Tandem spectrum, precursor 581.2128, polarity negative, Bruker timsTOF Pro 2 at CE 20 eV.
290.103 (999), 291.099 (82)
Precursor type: [2M-H]-
Composition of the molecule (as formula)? C15H17NO5
Major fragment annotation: 290.103 C15H16NO5-
From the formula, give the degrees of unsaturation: 8
